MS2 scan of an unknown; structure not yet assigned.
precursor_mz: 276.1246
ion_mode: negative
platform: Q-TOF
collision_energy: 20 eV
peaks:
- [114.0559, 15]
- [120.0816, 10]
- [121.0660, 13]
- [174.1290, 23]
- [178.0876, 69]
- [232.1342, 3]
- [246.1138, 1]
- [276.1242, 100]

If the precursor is [M-H]-, then M = 276.1246 + 1.0073 = 277.1319 Da.
Q: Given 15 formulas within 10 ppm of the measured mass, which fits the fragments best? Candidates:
C8H19N7O2S -0.8 ppm, 83%
C15H19NO4 +1.7 ppm, 100%
C9H20N5O3P +5.4 ppm, 99%
C8H16FN7O3 +7.3 ppm, 97%
Equal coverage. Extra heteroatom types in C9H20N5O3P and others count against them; C15H19NO4 stands (+1.7 ppm, RDBE 7).
MS2 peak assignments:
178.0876 C10H12NO2-, loss of C5H6O2
174.1290 C12H16N-, loss of C3H2O4
121.0660 C8H9O-, loss of C7H9NO3
120.0816 C8H10N-, loss of C7H8O4
114.0559 C5H8NO2-, loss of C10H10O2
Product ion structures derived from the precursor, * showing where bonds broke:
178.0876 *N(*)C(=O)COc1ccc(C)c(C)c1
121.0660 *Oc1ccc(C)c(C)c1
114.0559 *N1CCC(C(=O)O)C1
The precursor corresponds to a C15H19NO4 species with structure Cc1ccc(OCC(=O)N2CCC(C(=O)O)C2)cc1C.
